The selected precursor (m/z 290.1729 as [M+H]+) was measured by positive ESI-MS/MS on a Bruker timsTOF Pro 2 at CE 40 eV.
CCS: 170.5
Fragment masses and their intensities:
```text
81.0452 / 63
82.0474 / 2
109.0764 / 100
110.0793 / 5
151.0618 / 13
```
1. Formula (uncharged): C13H19N7O
2. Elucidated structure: CCn1cc(CN(C)C(=O)c2nc3n(n2)CCCN3)cn1
